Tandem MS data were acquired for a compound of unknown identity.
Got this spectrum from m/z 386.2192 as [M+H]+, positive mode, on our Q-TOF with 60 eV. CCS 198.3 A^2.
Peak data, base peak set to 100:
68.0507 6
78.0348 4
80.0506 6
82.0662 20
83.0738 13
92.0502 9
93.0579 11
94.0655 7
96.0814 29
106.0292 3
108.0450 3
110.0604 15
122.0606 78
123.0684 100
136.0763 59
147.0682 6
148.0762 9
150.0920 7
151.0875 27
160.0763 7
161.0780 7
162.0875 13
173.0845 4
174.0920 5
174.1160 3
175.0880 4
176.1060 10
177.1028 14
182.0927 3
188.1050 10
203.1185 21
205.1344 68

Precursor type [M+H]+; M(neutral) = 386.2192 - 1.0073 = 385.2119 Da.
Elemental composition C20H27N5O3 (+1.4 ppm, RDBE 10), picked from 51 formulas within 10 ppm.
Product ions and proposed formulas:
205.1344 C12H17N2O+, loss of C8H11N3O2
203.1185 C12H15N2O+, loss of C8H13N3O2
151.0875 C8H11N2O+, loss of C12H17N3O2
136.0763 C8H10NO+, loss of C12H18N4O2
122.0606 C7H8NO+, loss of C13H20N4O2
96.0814 C6H10N+, loss of C14H18N4O3
82.0662 C5H8N+, loss of C15H20N4O3
Putative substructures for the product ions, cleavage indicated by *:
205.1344 *C1CCCN(Cc2cc(OC)ccn2)C1
203.1185 *C1CCCN(Cc2cc(OC)ccn2)C1
122.0606 *Cc1cc(OC)ccn1
96.0814 *CN1CCCC(*)C1
Our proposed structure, COc1ccnc(CN2CCCC(n3ncc(N4CCC(O)C4)cc3=O)C2)c1, matches the formula C20H27N5O3.
